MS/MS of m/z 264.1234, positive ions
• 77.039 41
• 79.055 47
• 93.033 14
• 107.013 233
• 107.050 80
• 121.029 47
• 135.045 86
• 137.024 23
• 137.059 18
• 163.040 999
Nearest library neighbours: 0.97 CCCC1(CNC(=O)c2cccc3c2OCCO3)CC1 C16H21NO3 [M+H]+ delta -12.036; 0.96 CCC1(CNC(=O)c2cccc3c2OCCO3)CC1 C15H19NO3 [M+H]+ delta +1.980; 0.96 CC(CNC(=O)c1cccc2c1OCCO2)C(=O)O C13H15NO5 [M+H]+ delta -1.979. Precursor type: [M+H]+. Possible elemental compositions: C14H17NO4 (+1.4 ppm), C7H14F5N5 (-3.1 ppm), C9H18ClN5O2 (+4.6 ppm), C9H17F4NO3 (+6.3 ppm), C12H14FN5O (-8.0 ppm); 14 CHNOPSFCl formulas within 10 ppm. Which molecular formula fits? C14H17NO4. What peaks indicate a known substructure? 77.039 = phenyl. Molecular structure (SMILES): CC1(O)CC(NC(=O)c2cccc3c2OCCO3)C1. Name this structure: N-[(1r,3s)-3-hydroxy-3-methylcyclobutyl]-2,3-dihydro-1,4-benzodioxine-5-carboxamide. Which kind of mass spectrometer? Bruker timsTOF Pro 2. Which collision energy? 40 eV. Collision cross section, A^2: 158.2.
